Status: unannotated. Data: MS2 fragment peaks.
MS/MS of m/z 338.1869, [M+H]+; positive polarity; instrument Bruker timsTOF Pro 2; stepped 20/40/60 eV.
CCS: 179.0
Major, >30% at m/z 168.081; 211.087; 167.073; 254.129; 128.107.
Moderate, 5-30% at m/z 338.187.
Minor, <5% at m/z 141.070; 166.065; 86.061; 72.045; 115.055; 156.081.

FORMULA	C20H23N3O2
SMILES	O=C(NCc1cccc(-c2ccccn2)c1)N1CCOCC1C1CC1
NAME	3-cyclopropyl-N-{[3-(pyridin-2-yl)phenyl]methyl}morpholine-4-carboxamide
